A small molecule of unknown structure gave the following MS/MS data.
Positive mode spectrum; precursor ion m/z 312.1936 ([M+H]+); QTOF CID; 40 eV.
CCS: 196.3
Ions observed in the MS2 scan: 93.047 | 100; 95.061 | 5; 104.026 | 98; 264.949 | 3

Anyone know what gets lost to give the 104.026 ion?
C11H20N4
What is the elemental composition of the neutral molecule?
C16H21N7
Best-matching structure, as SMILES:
CN1CCCC(CNc2cnc(C#N)cn2)C1c1ccnn1C
